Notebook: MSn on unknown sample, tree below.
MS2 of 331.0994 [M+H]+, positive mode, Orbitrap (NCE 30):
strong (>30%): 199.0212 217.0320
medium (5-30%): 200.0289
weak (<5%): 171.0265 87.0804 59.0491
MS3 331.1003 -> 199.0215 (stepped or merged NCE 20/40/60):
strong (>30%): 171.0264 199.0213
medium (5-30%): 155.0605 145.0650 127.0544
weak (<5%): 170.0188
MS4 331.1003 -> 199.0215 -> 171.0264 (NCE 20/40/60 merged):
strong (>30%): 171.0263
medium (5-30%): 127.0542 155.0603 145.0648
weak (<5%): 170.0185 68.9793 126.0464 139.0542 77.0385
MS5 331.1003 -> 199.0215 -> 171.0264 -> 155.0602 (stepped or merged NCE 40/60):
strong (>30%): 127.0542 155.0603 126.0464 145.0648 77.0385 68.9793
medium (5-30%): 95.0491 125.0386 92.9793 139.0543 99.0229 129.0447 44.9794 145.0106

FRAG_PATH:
C18H19O4S+ -(C6H12O3)-> C12H7OS+ -(CO)-> C11H7S+
- Which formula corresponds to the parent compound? C18H18O4S
- SMILES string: c12ccccc1c1cccc(OC(C)(C)C(=O)OCC)c1[s+]2[O-]
